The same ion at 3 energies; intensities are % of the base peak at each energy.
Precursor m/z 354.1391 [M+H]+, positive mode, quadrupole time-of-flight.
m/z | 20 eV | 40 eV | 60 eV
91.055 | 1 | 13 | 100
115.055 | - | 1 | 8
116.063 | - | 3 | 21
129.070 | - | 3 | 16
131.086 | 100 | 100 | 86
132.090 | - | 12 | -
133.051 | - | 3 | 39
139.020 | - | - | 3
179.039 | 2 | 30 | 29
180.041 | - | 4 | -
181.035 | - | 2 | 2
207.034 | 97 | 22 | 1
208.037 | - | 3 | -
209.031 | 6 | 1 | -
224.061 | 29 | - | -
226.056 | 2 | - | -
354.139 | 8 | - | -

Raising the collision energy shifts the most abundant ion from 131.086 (C10H11+) to 91.055 (C7H7+).
- Give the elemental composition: C18H19N5OS
- What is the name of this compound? 2-({1-methyl-1H-pyrazolo[3,4-d]pyrimidin-4-yl}sulfanyl)-N-(1,2,3,4-tetrahydronaphthalen-1-yl)acetamide
- SMILES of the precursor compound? Cn1ncc2c(SCC(=O)NC3CCCc4ccccc43)ncnc21
